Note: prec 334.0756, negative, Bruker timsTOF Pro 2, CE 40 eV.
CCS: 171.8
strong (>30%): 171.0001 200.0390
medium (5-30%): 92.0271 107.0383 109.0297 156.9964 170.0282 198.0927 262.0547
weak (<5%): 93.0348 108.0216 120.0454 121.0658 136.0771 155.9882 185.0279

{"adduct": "[M-H]-", "formula": "C16H17NO5S", "smiles": "CCOc1cccc(S(=O)(=O)NCc2cccc(C(=O)O)c2)c1", "name": "3-[(3-ethoxybenzenesulfonamido)methyl]benzoic acid"}
